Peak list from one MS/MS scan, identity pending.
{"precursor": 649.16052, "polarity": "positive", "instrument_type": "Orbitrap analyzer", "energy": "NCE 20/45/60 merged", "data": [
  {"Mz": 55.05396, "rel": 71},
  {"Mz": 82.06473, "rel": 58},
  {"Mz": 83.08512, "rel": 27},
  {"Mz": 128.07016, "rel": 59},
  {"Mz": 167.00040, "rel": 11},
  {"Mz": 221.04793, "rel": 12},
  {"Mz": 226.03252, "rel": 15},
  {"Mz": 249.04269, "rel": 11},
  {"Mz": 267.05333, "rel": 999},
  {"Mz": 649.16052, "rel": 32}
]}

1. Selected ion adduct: [M+H]+
2. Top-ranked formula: C29H34Cl2N6O3S2
3. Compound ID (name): Avatrombopag
4. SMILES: O=C(Nc1nc(-c2cc(Cl)cs2)c(N2CCN(C3CCCCC3)CC2)s1)c1cnc(N2CCC(C(=O)O)CC2)c(Cl)c1
